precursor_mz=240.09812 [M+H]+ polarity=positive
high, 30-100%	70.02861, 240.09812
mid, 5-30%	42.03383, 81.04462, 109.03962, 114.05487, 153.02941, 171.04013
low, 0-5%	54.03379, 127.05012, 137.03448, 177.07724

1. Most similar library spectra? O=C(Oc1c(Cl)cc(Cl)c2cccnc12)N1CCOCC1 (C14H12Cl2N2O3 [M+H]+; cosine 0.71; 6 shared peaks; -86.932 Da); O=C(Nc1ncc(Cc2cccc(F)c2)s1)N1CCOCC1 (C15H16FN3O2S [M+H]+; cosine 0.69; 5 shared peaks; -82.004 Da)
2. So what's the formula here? C10H13N3O4
3. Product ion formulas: 153.02941 C6H5N2O3+; 109.03962 C5H5N2O+; 70.02861 C3H4NO+
4. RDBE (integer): 6
5. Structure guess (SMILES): Cn1nc(C(=O)N2CCOCC2)cc1C(=O)O
6. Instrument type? Orbitrap ID-X, MSn scans merged into one pseudo-MS2
7. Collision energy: stepped or merged NCE 20/40/60
